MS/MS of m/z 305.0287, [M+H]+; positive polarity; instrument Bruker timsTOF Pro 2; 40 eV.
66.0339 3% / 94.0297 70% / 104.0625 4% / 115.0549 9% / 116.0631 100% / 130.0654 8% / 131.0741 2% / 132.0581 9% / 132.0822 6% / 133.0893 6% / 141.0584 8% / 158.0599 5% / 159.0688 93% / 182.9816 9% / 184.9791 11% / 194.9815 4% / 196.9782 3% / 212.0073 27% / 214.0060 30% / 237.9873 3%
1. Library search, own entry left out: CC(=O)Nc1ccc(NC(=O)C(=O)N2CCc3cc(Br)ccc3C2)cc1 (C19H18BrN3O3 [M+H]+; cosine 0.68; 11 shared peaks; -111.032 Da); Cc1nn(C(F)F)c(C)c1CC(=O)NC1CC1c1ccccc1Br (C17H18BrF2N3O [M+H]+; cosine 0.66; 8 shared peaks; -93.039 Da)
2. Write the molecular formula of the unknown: C14H13BrN2O
3. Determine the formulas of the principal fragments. 212.0073 C9H11BrN+, 159.0688 C10H9NO+, 116.0631 C9H8+, 115.0549 C9H7+, 94.0297 C5H4NO+
4. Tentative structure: O=C(c1ccc[nH]1)N1CCc2c(Br)cccc2C1
